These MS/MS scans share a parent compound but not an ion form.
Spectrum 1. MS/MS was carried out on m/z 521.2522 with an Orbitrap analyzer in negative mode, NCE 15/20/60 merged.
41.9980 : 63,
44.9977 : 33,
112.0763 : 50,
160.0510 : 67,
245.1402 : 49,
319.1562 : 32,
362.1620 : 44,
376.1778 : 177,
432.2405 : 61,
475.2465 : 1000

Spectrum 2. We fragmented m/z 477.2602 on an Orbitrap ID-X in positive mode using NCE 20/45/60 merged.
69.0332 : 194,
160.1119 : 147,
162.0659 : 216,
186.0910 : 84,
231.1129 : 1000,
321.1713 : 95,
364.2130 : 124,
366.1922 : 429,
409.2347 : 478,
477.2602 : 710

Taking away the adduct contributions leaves 476.2540 from 521.2522 as [M+HCOO]-, 476.2529 from 477.2602 as [M+H]+.
{"formula": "C26H32N6O3", "fragments": "from the [M+HCOO]- precursor, 475.2465 C26H31N6O3-, 432.2405 C25H30N5O2-, 376.1778 C21H22N5O2-, 160.0510 C8H6N3O-, 41.9980 CNO-", "smiles": "NC(=O)C1CCCN(c2ccc(C(=O)Nc3ccc(N4CCN(C(=O)C5CC5)CC4)nc3)cc2)C1"}
